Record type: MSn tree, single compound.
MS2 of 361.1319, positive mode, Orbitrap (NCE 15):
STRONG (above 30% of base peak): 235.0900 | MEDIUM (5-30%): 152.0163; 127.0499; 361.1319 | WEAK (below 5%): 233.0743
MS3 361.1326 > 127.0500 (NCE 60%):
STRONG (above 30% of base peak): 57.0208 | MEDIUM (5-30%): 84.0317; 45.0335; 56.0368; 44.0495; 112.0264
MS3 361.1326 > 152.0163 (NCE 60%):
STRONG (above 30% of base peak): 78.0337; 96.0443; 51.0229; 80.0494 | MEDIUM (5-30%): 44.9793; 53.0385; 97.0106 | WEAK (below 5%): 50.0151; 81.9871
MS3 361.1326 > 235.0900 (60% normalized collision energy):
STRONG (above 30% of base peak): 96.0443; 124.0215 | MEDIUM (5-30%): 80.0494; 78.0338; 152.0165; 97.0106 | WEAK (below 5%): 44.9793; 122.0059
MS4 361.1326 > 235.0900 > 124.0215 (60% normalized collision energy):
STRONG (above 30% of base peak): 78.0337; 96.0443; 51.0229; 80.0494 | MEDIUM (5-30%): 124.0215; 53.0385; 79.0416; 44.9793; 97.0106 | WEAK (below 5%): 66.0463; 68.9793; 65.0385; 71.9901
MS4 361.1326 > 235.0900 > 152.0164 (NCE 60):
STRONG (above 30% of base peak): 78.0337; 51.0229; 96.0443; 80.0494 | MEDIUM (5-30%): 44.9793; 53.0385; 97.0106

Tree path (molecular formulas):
C17H21N4O3S+ -(C12H14N2OS)-> C5H7N2O2+
C17H21N4O3S+ -(C10H15N3O2)-> C7H6NOS+
C17H21N4O3S+ -(C5H6N2O2)-> C12H15N2OS+ -(C6H9NO)-> C6H6NS+
C17H21N4O3S+ -(C5H6N2O2)-> C12H15N2OS+ -(C5H9N)-> C7H6NOS+
{"adduct": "[M+H]+", "formula": "C17H20N4O3S", "smiles": "COc1cnc(OC2CCN(C(=O)c3cccnc3SC)CC2)nc1"}
